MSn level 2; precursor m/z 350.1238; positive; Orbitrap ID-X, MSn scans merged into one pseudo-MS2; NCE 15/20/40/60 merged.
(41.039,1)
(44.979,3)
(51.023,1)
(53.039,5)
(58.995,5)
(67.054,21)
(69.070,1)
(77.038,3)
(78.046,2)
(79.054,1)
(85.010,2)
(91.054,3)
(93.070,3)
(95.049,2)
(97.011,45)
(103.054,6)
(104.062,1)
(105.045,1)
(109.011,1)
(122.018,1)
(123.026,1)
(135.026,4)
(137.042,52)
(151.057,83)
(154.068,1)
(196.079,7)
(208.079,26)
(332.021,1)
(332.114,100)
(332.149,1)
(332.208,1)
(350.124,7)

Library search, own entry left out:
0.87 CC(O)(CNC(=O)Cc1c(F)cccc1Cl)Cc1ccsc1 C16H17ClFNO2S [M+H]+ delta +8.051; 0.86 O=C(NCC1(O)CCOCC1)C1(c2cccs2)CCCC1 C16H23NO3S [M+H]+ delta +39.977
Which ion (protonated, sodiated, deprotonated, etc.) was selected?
[M+H]+
Suggest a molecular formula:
C18H23NO2S2
Assigned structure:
CC(O)(CNC(=O)C1(c2cccs2)CCCC1)Cc1ccsc1
